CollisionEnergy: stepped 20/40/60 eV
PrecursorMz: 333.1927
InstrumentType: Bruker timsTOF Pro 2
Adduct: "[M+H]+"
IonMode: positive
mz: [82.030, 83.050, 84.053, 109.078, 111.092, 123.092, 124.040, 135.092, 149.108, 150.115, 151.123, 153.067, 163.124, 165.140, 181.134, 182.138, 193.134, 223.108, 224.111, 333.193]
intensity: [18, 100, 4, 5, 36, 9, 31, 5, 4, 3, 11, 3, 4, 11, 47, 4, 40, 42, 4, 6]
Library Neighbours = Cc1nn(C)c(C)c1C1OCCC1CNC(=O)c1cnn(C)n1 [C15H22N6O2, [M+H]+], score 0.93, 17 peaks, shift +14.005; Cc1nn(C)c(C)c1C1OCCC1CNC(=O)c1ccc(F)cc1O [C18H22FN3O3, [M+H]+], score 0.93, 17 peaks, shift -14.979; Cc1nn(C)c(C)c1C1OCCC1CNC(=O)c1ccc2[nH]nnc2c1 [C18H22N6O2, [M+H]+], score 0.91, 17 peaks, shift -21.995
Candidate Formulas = C14H25FN4O4 (-1.7 ppm), C17H24N4O3 (+1.8 ppm), C13H28F3N2O2P (+4.1 ppm), C14H28N4O3S (-8.4 ppm), C17H29FO3S (+9.9 ppm); 26 CHNOPSFCl formulas within 10 ppm
Formula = C17H24N4O3
Smiles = Cc1noc(C)c1C(=O)NCC1CCOC1c1c(C)nn(C)c1C
Name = 3,5-dimethyl-N-{[(2S,3R)-2-(1,3,5-trimethyl-1H-pyrazol-4-yl)oxolan-3-yl]methyl}-1,2-oxazole-4-carboxamide
